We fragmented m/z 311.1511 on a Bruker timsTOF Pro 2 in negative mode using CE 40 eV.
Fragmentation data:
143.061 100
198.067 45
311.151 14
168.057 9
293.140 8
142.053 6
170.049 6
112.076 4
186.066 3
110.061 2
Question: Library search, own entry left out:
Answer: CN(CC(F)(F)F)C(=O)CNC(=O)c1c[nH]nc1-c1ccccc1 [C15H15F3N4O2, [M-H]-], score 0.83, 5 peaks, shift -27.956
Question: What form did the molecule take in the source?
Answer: [M-H]-
Question: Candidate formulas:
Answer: C17H20N4O2 (-0.8 ppm), C15H25N2O3P (-6.1 ppm), C13H16N10 (+7.8 ppm), C9H25ClN8S (-8.9 ppm); 30 CHNOPSFCl formulas within 10 ppm
Question: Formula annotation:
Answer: C17H20N4O2
Question: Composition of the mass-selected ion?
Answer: C17H19N4O2-
Question: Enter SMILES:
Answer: C1CCCC1(CNC(=O)c1c[nH]c(-c2ccccc2)n1)C(N)=O
